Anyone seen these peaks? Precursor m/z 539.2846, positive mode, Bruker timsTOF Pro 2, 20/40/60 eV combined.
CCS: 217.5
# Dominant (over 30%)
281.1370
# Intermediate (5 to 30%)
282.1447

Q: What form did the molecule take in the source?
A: [2M+Na]+
Q: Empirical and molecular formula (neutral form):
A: C14H18N4O
Q: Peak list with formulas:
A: 281.1370 C14H18N4NaO+
Q: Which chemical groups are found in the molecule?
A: methoxy; pyridine
Q: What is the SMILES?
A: COC1CCCCC1Nc1ccc2nccnc2n1
